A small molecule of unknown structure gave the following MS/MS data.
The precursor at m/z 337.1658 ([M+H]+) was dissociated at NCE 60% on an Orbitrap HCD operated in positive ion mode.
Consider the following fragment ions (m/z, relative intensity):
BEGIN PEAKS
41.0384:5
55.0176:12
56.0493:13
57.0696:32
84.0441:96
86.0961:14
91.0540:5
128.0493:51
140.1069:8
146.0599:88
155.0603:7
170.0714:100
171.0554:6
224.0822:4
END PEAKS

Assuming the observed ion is [M+H]+, M is 337.1658 - 1.0073 = 336.1585 Da.
At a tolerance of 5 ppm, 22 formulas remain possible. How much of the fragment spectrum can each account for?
C19H20N4O2 -0.3 ppm, 100%
C16H21FN4O3 -3.7 ppm, 99%
C12H17FN10O +4.3 ppm, 100%
Fragment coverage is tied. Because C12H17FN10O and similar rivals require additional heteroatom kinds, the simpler C19H20N4O2 is chosen (-0.3 ppm; RDBE 12).
Fragment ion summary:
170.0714 C10H8N3+, loss of C9H13NO2
140.1069 C8H14NO+, loss of C11H7N3O
128.0493 C9H6N+, loss of C10H15N3O2
86.0961 C5H12N+, loss of C14H9N3O2
84.0441 C4H6NO+, loss of C15H15N3O
57.0696 C4H9+, loss of C15H12N4O2; butyl cation
56.0493 C3H6N+, loss of C16H15N3O2
55.0176 C3H3O+, loss of C16H18N4O
41.0384 C3H5+, loss of C16H16N4O2
Portions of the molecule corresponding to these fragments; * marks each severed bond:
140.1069 *C1CC(=O)N(CC(C)C)C1
128.0493 *c1nccc2ccccc12
86.0961 *CN(*)CC(C)C
84.0441 *C1CC(=O)N(*)C1
Result: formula C19H20N4O2, SMILES CC(C)CN1CC(c2nc(-c3nccc4ccccc34)no2)CC1=O
